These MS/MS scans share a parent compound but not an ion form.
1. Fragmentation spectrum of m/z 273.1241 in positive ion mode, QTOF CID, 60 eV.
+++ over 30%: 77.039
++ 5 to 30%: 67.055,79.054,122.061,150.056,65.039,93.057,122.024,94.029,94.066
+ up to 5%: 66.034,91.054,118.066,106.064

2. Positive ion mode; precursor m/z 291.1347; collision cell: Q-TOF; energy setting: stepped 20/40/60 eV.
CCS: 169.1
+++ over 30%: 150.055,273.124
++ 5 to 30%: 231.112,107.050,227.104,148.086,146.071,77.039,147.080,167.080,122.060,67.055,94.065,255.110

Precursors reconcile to 290.1274 from 273.1241 as [M+H-H2O]+; 290.1274 from 291.1347 as [M+H]+.
Give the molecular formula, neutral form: C15H18N2O4. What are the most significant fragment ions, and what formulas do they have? from the [M+H]+ precursor, 273.124 C15H17N2O3+; 231.112 C13H15N2O2+; 150.055 C8H8NO2+; 107.050 C7H7O+; 77.039 C6H5+. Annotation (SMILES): O=C(NC1CC1C1CC1C(=O)O)c1coc(C2CCC2)n1. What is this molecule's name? (1RS,1'RS&,2RS,2'RS&)-2'-(2-cyclobutyl-1,3-oxazole-4-amido)-[1,1'-bi(cyclopropane)]-2-carboxylic acid.
